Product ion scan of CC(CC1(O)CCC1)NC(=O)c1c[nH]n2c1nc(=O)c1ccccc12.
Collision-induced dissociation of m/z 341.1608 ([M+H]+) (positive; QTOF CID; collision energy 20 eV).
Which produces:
# m/z	Relative [%]	Annotation
212.046	100	C11H6N3O2+
323.151	36	C18H19N4O2+
229.073	15	C11H9N4O2+
255.088	6	C13H11N4O2+
341.162	6	C18H21N4O3+
95.086	4	C7H11+
Ion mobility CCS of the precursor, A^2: 179.8
